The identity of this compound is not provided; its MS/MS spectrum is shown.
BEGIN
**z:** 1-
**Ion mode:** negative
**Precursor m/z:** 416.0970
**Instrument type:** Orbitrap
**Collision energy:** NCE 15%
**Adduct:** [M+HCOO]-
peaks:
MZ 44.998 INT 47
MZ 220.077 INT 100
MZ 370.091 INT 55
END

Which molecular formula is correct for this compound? C20H18FNO3S
Proposed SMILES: O=C(NCC(O)c1ccc(-c2ccco2)s1)C1(c2ccc(F)cc2)CC1
